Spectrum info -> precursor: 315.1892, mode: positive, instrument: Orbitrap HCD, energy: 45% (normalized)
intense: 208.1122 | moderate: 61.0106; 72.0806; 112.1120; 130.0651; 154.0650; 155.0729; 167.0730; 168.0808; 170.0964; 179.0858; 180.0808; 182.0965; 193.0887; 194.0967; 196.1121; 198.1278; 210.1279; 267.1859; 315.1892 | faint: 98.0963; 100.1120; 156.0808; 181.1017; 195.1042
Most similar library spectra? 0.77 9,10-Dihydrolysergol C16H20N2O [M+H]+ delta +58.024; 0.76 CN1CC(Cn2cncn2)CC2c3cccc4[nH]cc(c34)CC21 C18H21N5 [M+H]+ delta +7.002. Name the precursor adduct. [M+H]+. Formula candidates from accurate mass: C13H25F3N2O3 (+0.6 ppm), C19H26N2S (+0.8 ppm), C11H22N8O3 (+1.4 ppm), C18H28ClFO (+2.1 ppm); 12 CHNOPSFCl formulas within 5 ppm. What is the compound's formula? C19H26N2S. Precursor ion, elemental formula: C19H27N2S+. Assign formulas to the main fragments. 208.1122 C15H14N+; 180.0808 C13H10N+; 167.0730 C12H9N+; 154.0650 C11H8N+; 72.0806 C4H10N+. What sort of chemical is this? Indoloquinolines. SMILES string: CCCN1CC(CSC)CC2c3cccc4[nH]cc(c34)CC21. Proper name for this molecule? pergolide.
